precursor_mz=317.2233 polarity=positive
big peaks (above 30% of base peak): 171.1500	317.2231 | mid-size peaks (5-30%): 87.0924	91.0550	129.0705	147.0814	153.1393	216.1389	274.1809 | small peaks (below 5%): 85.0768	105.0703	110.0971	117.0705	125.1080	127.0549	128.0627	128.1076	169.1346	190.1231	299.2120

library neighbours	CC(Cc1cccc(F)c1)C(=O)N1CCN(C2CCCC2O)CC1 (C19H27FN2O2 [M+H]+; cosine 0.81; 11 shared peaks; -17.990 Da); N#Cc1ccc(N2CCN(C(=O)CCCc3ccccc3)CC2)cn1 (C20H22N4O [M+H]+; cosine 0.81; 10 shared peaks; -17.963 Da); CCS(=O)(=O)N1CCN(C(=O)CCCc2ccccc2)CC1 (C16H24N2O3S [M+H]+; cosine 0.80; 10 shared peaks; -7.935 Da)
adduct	[M+H]+
formula	C19H28N2O2
fragments	274.1809 C17H24NO2+; 216.1389 C14H18NO+; 171.1500 C9H19N2O+; 153.1393 C9H17N2+; 147.0814 C10H11O+; 129.0705 C10H9+; 91.0550 C7H7+; 87.0924 C4H11N2+
smiles	O=C(CCCc1ccccc1)N1CCN(C2CCCC2O)CC1
instrument	Bruker timsTOF Pro 2
collision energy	20/40/60 eV combined
ccs	175.3
